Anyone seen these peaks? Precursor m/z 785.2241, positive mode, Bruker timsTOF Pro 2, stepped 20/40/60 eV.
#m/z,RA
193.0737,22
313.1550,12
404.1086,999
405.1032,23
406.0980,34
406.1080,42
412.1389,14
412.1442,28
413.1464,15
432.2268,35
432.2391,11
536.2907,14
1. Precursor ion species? [2M+Na]+
2. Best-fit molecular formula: C17H23N3O3S2
3. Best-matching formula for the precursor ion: C34H46N6NaO6S4+
4. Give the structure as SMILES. Cc1nc(CCNC(=O)c2ccc(S(=O)(=O)NC(C)(C)C)cc2)cs1
